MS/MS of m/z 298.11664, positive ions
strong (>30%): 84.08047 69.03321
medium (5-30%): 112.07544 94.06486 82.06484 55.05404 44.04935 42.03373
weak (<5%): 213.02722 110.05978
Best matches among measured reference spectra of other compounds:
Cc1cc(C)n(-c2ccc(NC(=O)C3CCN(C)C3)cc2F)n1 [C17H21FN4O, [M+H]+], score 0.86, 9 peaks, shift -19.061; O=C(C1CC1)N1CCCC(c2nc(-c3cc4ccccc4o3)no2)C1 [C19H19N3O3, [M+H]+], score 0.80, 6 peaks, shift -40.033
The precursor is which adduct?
[M+H]+
Neutral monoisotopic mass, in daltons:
297.1089
Formula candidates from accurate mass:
C14H14F3N3O (+1.6 ppm), C12H11N9O (+2.4 ppm), C11H16ClN7O (-3.8 ppm), C13H19ClF3NO (-4.6 ppm); 17 CHNOPSFCl formulas within 5 ppm
Give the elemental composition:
C14H14F3N3O
Output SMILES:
CN1CCC(c2nc(-c3cccc(C(F)(F)F)c3)no2)C1
Instrument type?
Orbitrap ID-X
Which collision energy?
NCE 45%
